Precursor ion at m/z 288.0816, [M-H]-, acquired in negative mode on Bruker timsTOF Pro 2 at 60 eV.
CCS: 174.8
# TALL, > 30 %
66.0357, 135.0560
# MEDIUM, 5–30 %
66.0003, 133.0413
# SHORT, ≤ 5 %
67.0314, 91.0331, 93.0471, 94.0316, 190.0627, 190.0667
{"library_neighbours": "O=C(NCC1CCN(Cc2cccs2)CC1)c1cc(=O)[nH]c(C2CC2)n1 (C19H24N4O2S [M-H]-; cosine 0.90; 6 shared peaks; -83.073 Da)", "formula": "C14H15N3O2S", "fragments": "190.0627 C9H8N3O2-, 135.0560 C7H7N2O-, 133.0413 C7H5N2O-", "smiles": "O=C(NCCc1ccsc1)c1cc(=O)[nH]c(C2CC2)n1"}
